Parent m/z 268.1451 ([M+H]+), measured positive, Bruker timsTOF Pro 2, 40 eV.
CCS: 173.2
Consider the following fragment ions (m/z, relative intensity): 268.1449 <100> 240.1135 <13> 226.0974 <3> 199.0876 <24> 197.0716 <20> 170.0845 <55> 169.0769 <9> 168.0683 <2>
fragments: 240.1135 C14H14N3O+, 226.0974 C13H12N3O+, 199.0876 C12H11N2O+, 197.0716 C12H9N2O+, 170.0845 C11H10N2+, 169.0769 C11H9N2+
neutral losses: C2H4 (ethylene) to 240.1135, C4H9N (pyrrolidine) to 197.0716
formula: C16H17N3O
groups: amide, aniline nitrogen, benzene ring, pyridine, pyrrolidine
smiles: O=C(c1ccc(Nc2ccncc2)cc1)N1CCCC1
